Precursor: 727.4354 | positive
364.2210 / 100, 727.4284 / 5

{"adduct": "[2M+H]+", "neutral_mass": "363.2134", "formula": "C17H28F3N3O2", "instrument": "Bruker timsTOF Pro 2", "collision_energy": "20 eV", "ccs": "267.3"}
